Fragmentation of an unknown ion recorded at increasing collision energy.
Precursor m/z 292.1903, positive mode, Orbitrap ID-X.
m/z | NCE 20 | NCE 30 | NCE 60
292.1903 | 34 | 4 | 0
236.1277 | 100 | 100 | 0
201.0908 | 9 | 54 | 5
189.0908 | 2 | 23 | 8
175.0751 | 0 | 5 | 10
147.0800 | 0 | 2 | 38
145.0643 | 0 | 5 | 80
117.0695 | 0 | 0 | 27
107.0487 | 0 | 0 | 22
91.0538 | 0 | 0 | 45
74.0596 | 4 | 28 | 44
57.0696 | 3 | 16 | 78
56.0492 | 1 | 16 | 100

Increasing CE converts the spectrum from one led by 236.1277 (C13H18NO3+) to one led by 56.0492 (C3H6N+).
1. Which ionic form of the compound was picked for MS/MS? [M+H]+
2. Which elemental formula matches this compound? C17H25NO3
3. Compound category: Tetralins
4. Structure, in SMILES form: CC(C)(C)NCC(O)COc1cccc2c1CCCC2=O
5. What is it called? Levobunolol
